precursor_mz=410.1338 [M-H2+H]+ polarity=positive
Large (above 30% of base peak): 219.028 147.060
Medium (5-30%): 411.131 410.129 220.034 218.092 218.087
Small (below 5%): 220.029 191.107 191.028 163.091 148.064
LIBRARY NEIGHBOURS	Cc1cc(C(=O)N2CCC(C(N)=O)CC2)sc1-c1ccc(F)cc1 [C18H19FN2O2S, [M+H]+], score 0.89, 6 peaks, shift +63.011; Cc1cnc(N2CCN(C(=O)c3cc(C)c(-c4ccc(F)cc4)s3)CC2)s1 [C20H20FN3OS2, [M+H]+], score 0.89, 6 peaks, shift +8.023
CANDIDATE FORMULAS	C22H19F6N (0.0 ppm), C22H22FN3O2S (+1.2 ppm), C13H26Cl2F3N5O2 (+1.5 ppm), C16H30ClF4NS2 (-5.5 ppm); 161 CHNOPSFCl formulas within 10 ppm
FORMULA	C22H22FN3O2S
SMILES	COc1ccnc(N2CCN(C(=O)c3cc(C)c(-c4ccc(F)cc4)s3)CC2)c1
NAME	1-[5-(4-fluorophenyl)-4-methylthiophene-2-carbonyl]-4-(4-methoxypyridin-2-yl)piperazine
INSTRUMENT	Bruker timsTOF Pro 2
COLLISION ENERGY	stepped 20/40/60 eV
CCS	208.5
